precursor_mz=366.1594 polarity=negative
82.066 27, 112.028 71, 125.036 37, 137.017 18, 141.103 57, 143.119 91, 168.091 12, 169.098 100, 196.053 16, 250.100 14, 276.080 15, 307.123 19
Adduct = [M-H]-
Neutral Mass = 367.1663
Candidate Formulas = C15H29NO7S (+0.6 ppm), C18H26ClN3O3 (+1.1 ppm), C17H31Cl2NO3 (-3.9 ppm), C16H30FNO3S2 (+4.3 ppm); 60 CHNOPSFCl formulas within 10 ppm
Formula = C18H26ClN3O3
Groups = amide; benzene ring; aryl chloride
Name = (2S)-2-[3-(4-chlorophenyl)-3-acetamidopropanamido]-N,4-dimethylpentanamide
Smiles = CNC(=O)C(CC(C)C)NC(=O)CC(NC(C)=O)c1ccc(Cl)cc1
Instrument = Bruker timsTOF Pro 2
Collision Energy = 40 eV
Ccs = 189.8
